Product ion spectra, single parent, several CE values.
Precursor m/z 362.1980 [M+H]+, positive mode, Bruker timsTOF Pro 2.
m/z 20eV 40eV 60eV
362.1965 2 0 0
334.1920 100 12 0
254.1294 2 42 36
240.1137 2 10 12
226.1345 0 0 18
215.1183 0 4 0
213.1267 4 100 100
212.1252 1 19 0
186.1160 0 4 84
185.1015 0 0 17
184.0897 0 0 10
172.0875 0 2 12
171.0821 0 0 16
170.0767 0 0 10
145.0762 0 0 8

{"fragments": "334.1920 C21H24N3O+, 254.1294 C15H16N3O+, 240.1137 C14H14N3O+, 226.1345 C14H16N3+, 186.1160 C12H14N2+, 172.0875 C10H10N3+", "formula": "C21H23N5O", "smiles": "C#CCCC1(CCC(=O)Nc2ccc(-c3cn4c(n3)CCCC4)cc2)N=N1"}
